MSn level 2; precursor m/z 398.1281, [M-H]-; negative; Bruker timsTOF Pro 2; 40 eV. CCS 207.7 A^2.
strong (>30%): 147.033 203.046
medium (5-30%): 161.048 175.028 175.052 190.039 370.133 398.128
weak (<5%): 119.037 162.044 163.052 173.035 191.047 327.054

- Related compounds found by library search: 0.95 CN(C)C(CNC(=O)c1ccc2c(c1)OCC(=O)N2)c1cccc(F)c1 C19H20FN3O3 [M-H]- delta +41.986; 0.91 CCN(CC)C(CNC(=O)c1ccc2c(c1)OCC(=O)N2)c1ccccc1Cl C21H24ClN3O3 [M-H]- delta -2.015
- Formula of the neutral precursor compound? C21H22ClN3O3
- Assign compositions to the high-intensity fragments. 370.133 C20H21ClN3O2-, 203.046 C10H7N2O3-, 175.052 C9H7N2O2-, 173.035 C9H5N2O2-
- Losses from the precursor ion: CO (carbon monoxide) to 370.133
- Structural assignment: O=C1COc2cc(C(=O)NCC(c3cccc(Cl)c3)N3CCCC3)ccc2N1
